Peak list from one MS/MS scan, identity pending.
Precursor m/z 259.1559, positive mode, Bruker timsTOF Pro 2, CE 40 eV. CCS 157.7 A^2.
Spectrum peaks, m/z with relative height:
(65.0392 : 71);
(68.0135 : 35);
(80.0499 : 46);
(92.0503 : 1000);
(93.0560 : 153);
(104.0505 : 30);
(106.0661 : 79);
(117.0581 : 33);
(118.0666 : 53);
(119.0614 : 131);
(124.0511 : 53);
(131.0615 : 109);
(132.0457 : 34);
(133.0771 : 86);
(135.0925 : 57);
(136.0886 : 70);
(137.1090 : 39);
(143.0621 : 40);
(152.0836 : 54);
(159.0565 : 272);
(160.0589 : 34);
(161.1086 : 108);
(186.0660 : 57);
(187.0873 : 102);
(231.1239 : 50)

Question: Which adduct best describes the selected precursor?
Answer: [M+H]+
Question: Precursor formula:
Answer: C14H19N4O+
Question: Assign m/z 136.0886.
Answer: C7H10N3+
Question: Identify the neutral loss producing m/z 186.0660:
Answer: C4H11N
Question: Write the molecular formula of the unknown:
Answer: C14H18N4O
Question: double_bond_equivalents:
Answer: 8
Question: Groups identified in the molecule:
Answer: aniline nitrogen, pyridine, pyrimidine
Question: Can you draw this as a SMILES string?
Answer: CCOc1cc(N(CC)Cc2ccccn2)ncn1
Question: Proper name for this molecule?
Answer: 6-ethoxy-N-ethyl-N-[(pyridin-2-yl)methyl]pyrimidin-4-amine
